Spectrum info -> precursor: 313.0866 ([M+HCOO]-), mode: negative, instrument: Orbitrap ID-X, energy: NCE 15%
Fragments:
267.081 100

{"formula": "C12H16N2O3S", "neutral_losses": "CH2O2 (formic acid from the adduct) to 267.081", "rdbe": "6", "smiles": "NS(=O)(=O)c1ccc(C)cc1C(=O)NCC1CC1"}
